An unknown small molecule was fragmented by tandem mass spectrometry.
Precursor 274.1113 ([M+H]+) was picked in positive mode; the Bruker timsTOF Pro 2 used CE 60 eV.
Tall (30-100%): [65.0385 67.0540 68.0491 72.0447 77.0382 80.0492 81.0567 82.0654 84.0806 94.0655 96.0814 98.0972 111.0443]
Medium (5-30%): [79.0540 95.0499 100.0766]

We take [M+H]+, so the intact neutral weighs 274.1113 - 1.0073 = 273.1040 Da.
Of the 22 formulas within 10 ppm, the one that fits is C12H19NO4S (+2.0 ppm, RDBE 4).
Fragment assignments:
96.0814 C6H10N+, loss of C6H10O4S
84.0806 C5H10N+, loss of C7H10O4S
81.0567 C5H7N+, loss of C7H13O4S
80.0492 C5H6N+, loss of C7H14O4S
68.0491 C4H6N+, loss of C8H14O4S
67.0540 C5H7+, loss of C7H13NO4S
65.0385 C5H5+, loss of C7H15NO4S
Proposed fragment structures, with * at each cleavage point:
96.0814 *CC1CN(*)CC1C
84.0806 *C1CN(*)CC1C
81.0567 *C1CN(*)CC1C
80.0492 *C1CN(*)CC1C
Solution: [(3S,4S)-1-[(2,5-dimethylfuran-3-yl)sulfonyl]-4-methylpyrrolidin-3-yl]methanol (C12H19NO4S), SMILES c1(C)cc(S(=O)(=O)N2CC(C)C(CO)C2)c(C)o1.
